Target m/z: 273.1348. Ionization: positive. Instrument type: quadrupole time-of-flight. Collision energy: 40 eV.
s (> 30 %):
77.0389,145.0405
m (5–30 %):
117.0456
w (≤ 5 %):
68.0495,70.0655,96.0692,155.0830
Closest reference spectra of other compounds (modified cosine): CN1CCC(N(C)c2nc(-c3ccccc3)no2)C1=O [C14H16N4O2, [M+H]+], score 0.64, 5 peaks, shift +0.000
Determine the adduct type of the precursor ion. [M+H]+
Neutral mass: 272.1273
Predicted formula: C14H16N4O2
Motif-indicating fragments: 77.0389 = phenyl
Functional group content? amide; benzene ring
Propose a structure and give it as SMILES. CN(CC(=O)NC1CC1)c1nc(-c2ccccc2)no1
